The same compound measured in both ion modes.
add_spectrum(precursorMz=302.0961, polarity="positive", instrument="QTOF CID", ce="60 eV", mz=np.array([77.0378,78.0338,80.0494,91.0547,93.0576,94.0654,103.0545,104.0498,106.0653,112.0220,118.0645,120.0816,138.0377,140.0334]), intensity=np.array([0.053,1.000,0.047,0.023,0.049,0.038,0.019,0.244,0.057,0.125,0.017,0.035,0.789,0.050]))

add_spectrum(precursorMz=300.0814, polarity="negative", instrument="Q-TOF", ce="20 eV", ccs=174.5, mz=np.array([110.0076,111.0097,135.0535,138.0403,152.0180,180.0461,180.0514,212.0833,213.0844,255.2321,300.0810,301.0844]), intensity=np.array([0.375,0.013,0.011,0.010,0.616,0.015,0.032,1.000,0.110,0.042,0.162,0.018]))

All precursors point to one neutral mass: 301.0888 from 302.0961 as [M+H]+, 301.0887 from 300.0814 as [M-H]-.
Formula: C15H15N3O2S
Fragments: from the [M-H]- precursor, 180.0514 C9H10NOS-, 152.0180 C7H6NOS-, 110.0076 C5H4NS-
Smiles: CC(Sc1ccccn1)C(=O)Nc1ccc(C(N)=O)cc1
